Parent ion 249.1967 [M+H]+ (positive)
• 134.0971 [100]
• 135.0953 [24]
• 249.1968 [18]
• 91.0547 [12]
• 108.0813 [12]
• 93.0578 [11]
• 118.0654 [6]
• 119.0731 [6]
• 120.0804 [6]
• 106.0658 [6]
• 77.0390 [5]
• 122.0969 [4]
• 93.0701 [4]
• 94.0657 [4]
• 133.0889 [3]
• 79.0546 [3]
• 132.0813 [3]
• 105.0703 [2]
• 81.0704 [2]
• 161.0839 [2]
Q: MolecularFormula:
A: C15H24N2O
Q: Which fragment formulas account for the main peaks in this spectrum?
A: 134.0971 C9H12N+; 118.0654 C8H8N+; 108.0813 C7H10N+; 93.0578 C6H7N+; 91.0547 C7H7+
Q: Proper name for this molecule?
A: N-{[3-(dimethylamino)phenyl]methyl}-4-methylpentanamide
Q: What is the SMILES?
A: CC(C)CCC(=O)NCc1cccc(N(C)C)c1
Q: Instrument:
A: Bruker timsTOF Pro 2
Q: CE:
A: stepped 20/40/60 eV
Q: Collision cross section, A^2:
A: 168.2
